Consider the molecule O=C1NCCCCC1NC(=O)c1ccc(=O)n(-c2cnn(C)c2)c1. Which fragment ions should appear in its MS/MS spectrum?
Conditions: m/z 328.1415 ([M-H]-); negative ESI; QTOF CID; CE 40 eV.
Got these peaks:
s, over 30%: m/z 117.047 / 132.033 / 153.067
m, 5 to 30%: m/z 94.029 / 108.045 / 132.045 / 145.065 / 146.047
CCS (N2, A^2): 186.1
